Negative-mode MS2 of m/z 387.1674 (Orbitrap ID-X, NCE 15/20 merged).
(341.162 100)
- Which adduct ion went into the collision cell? [M+HCOO]-
- Formula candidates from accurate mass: C18H22N4O3 (0.0 ppm), C17H30Cl2F2 (-0.2 ppm), C15H31FO3S2 (-2.0 ppm), C15H23FN4O4 (-3.3 ppm), C13H31ClN4S2 (+3.9 ppm); 25 CHNOPSFCl formulas within 5 ppm
- What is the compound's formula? C18H22N4O3
- Enter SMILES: O=C(c1ccc(-c2n[nH]c(C3CC3)n2)cc1)N1CCOCC1CCO
